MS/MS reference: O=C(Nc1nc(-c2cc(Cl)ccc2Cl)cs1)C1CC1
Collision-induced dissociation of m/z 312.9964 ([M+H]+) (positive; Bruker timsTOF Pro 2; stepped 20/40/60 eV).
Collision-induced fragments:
m/z 158.977 = 2, 167.980 = 19, 182.991 = 4, 210.003 = 12, 244.971 = 100 (C9H7Cl2N2S+), 312.997 = 20 (C13H11Cl2N2OS+).
CCS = 167.9
